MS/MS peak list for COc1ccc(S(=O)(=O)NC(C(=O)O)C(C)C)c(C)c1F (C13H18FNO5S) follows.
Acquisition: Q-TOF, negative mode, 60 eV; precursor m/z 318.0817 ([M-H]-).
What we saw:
mz=63.963 relInt=33 ion=O2S-
mz=89.040 relInt=376 ion=C7H5-
mz=91.056 relInt=233 ion=C7H7-
mz=93.035 relInt=86
mz=104.027 relInt=452 ion=C7H4O-
mz=117.034 relInt=26 ion=C8H5O-
mz=119.050 relInt=380 ion=C8H7O-
mz=124.033 relInt=566 ion=C7H5FO-
mz=139.044 relInt=999
mz=139.056 relInt=237 ion=C8H8FO-
mz=140.029 relInt=20
Collision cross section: 168.5
